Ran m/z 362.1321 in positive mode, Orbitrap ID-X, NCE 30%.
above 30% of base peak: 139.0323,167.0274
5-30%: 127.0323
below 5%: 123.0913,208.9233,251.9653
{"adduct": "[M+H]+", "formula": "C21H19N3OS", "smiles": "Cc1ccnc(SCC(=O)N2c3ccccc3CCc3ccccc32)n1"}
